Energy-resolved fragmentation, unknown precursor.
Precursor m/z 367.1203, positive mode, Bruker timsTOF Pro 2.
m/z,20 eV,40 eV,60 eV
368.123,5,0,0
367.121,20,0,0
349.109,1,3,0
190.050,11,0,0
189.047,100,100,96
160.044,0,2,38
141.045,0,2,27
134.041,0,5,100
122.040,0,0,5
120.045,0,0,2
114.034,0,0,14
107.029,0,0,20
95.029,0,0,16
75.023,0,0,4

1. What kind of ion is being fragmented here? [M+H]+
2. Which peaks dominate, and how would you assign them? 189.047 C10H6FN2O+, 160.044 C9H5FN2+, 141.045 C9H5N2+, 114.034 C8H4N+, 95.029 C6H4F+
3. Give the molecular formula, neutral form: C19H15FN4O3
4. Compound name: 1-(2-fluorophenyl)-N-(4-methyl-3-oxo-3,4-dihydro-2H-1,4-benzoxazin-6-yl)-1H-pyrazole-3-carboxamide
5. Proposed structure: CN1C(=O)COc2ccc(NC(=O)c3ccn(-c4ccccc4F)n3)cc21
